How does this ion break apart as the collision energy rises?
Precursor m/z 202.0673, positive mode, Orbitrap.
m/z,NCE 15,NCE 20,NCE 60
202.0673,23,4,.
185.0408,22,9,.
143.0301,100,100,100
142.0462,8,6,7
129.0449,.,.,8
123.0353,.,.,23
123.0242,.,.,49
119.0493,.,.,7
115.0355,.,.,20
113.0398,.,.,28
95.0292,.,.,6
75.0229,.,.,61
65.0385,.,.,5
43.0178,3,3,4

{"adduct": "[M+H]+", "fragments": "185.0408 C9H7F2O2+; 115.0355 C6H5F2+; 75.0229 C6H3+", "formula": "C9H9F2NO2", "smiles": "NC(CC(=O)O)c1c(F)cccc1F"}
